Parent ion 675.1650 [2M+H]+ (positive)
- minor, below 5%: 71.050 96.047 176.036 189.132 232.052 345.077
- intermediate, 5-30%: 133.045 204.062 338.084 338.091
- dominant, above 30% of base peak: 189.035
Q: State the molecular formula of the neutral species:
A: C16H16FNO4S
Q: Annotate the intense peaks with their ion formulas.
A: 189.035 C11H6FO2+, 133.045 C9H6F+
Q: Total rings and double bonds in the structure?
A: 9
Q: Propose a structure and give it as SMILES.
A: CS(=O)(=O)C1CCN(C(=O)c2ccc(-c3ccc(F)cc3)o2)C1
Q: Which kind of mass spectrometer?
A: Bruker timsTOF Pro 2
Q: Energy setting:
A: 60 eV
Q: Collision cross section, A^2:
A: 233.7
